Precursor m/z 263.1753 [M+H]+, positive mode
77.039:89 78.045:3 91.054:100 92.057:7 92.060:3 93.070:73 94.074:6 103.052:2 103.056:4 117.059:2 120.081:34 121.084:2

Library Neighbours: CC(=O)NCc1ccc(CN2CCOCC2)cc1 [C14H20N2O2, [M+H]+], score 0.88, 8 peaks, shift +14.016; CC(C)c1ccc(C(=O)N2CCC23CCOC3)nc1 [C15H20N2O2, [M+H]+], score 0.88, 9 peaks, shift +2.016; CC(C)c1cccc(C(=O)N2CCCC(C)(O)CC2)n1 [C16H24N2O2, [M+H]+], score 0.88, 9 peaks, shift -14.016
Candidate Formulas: C15H22N2O2 (-0.4 ppm), C8H22N8S (-3.0 ppm), C12H23FN2O3 (-4.8 ppm), C13H27O3P (-6.7 ppm), C14H27ClO2 (-7.4 ppm); 9 CHNOPSFCl formulas within 10 ppm
Formula: C15H22N2O2
Fragments: 120.081 C8H10N+, 103.056 C8H7+, 93.070 C7H9+, 91.054 C7H7+, 77.039 C6H5+
Diagnostic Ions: 91.054 = benzyl/tropylium, 77.039 = phenyl
Groups: alcohol, urea, benzene ring
Smiles: O=C(NCc1ccccc1CO)NCC1CCCC1
Instrument: Bruker timsTOF Pro 2
Collision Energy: 60 eV
Ccs: 166.2
